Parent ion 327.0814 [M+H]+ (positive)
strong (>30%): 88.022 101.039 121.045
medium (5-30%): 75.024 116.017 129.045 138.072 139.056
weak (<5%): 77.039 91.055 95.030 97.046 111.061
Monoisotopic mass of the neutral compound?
326.0737
Which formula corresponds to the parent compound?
C14H15FN2O4S
Which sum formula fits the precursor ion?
C14H16FN2O4S+
Assigned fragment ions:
139.056 C8H8FO+, 138.072 C8H9FN+, 121.045 C8H6F+, 116.017 C4H6NOS+, 101.039 C8H5+, 97.046 C6H6F+, 95.030 C6H4F+, 88.022 C3H6NS+
Which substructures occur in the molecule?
carboxylic acid; amide; lactam; thioether; benzene ring; aryl fluoride
Elucidated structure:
CC(NC(=O)CN1CSCC1=O)(C(=O)O)c1ccc(F)cc1
Which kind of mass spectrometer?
Bruker timsTOF Pro 2
Collision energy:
60 eV
Collision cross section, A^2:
173.8
